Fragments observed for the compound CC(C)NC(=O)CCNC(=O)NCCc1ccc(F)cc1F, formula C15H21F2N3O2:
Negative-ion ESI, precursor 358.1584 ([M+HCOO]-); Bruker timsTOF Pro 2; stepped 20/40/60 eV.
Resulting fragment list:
S [30-100%]:
100.0765 [C5H10NO-], 112.0767 [C6H10NO-], 129.1033 [C6H13N2O-], 155.0812 [C7H11N2O2-], 172.1088 [C7H14N3O2-], 199.0672, 312.1524 [C15H20F2N3O2-]
M [5-30%]:
136.0568 [C8H7FN-], 299.0847, 312.1621
W [0-5%]:
136.0607, 214.0624, 299.0762, 299.0796, 358.1556
CCS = 181.3
